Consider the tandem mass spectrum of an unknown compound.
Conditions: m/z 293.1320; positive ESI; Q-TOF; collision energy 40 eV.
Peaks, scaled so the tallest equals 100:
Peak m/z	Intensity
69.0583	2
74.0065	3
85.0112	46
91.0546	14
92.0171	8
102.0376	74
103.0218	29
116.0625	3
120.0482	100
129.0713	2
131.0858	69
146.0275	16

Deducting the [M+H]+ adduct from the precursor gives 293.1320 - 1.0073 = 292.1247 Da.
30 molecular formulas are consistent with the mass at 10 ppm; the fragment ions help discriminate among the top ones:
C15H20N2O2S +0.6 ppm, 99%
C12H21FN2O3S -3.3 ppm, 80%
C8H17FN8OS +5.9 ppm, 95%
Fragment-based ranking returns C15H20N2O2S; error = +0.6 ppm, RDBE = 7.
Peak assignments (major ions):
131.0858 C10H11+, loss of C5H10N2O2S
120.0482 C4H10NOS+, loss of C11H11NO
103.0218 C4H7OS+, loss of C11H14N2O
102.0376 C4H8NS+, loss of C11H13NO2
85.0112 C4H5S+, loss of C11H16N2O2
Bond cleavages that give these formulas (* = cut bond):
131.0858 *C1Cc2ccccc2C1C
120.0482 *NC1CCS(=O)C1
103.0218 *C1CCS(=O)C1
Pretty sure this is c12ccccc1CC(NC(=O)NC1CCS(=O)C1)C2C - formula checks out as C15H20N2O2S.
Stereochemistry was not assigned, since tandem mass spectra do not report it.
